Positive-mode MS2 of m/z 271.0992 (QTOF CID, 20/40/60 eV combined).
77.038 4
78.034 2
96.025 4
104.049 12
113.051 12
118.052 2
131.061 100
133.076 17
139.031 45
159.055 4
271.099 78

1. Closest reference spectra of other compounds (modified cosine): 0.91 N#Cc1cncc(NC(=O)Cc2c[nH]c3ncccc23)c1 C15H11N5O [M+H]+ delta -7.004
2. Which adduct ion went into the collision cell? [M+H]+
3. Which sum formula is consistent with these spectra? C14H11FN4O
4. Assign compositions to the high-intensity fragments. 139.031 C6H4FN2O+, 133.076 C8H9N2+, 131.061 C8H7N2+, 113.051 C5H6FN2+, 96.025 C5H3FN+
5. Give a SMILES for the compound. c1ccc2c(CC(=O)Nc3cncc(F)c3)c[nH]c2n1
6. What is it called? N-(5-fluoropyridin-3-yl)-2-{1H-pyrrolo[2,3-b]pyridin-3-yl}acetamide
